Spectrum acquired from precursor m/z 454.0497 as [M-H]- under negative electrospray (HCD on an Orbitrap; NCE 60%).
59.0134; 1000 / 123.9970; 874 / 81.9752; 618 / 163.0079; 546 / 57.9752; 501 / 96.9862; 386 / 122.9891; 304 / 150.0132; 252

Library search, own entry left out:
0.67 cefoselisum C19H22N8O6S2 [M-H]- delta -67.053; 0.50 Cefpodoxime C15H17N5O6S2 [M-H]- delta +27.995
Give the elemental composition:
C16H17N5O7S2
For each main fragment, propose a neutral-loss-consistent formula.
123.9970 C4H2N3S-; 81.9752 C3NS-; 59.0134 C2H3O2-
Is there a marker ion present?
59.0134 = acetate or sugar cross-ring ion
To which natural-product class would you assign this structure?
Amino acids and Peptides / β-lactams / Cephalosporins
Candidate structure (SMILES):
CON=C(C(=O)NC1C(=O)N2C(C(=O)O)=C(COC(C)=O)CSC12)c1csc(N)n1
Substance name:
cefotaxime
Organisms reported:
Melodinus khasianus, Melodinus cochinchinensis
